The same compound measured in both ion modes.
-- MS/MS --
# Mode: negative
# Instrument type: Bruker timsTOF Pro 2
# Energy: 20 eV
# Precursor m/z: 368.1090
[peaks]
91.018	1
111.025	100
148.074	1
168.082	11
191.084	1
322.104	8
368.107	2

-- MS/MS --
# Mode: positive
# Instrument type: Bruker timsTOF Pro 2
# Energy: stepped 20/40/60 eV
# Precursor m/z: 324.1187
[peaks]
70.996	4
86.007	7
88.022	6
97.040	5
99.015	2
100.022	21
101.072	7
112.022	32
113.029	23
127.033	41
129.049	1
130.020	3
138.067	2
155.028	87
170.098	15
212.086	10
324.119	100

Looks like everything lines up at 323.1108 from 368.1090 as [M+HCOO]-; 323.1114 from 324.1187 as [M+H]+ neutral.
- Formula: C15H18FN3O2S
- Main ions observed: from the [M+H]+ precursor, 170.098 C9H13FNO+, 155.028 C6H7N2OS+, 127.033 C5H7N2S+, 113.029 C5H7NS+, 101.072 C4H9N2O+
- Structure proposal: Cc1ncc(CNC(=O)NCC(C)Oc2ccccc2F)s1
- State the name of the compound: 1-[2-(2-fluorophenoxy)propyl]-3-[(2-methyl-1,3-thiazol-5-yl)methyl]urea
